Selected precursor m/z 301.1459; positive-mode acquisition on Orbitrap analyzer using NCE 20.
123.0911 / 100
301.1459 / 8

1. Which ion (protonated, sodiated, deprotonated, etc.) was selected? [M+H]+
2. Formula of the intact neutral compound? C16H17FN4O
3. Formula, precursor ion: C16H18FN4O+
4. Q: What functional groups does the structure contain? benzene ring; pyrazole; aryl fluoride
5. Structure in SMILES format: c1(F)ccc(-c2noc(C(C)n3nc(C)cc3C)n2)cc1C
